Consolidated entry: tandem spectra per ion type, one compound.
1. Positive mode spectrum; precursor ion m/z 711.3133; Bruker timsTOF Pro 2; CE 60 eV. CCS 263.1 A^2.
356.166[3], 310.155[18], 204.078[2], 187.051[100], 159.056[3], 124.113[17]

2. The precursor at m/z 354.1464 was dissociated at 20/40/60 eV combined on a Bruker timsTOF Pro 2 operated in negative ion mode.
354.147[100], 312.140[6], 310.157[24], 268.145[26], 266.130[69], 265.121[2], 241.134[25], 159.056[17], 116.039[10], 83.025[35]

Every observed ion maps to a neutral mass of 355.1530 from 711.3133 as [2M+H]+, 355.1537 from 354.1464 as [M-H]-.
Q: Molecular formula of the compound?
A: C19H21N3O4
Q: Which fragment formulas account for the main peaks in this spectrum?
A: from the [M-H]- precursor, 310.157 C18H20N3O2-; 268.145 C16H18N3O-; 266.130 C16H16N3O-; 159.056 C9H7N2O-; 83.025 C3H3N2O-
Q: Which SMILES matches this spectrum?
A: c1ccc(-c2noc(C)n2)cc1C(=O)N1C(C(=O)O)CC2CCCCC21
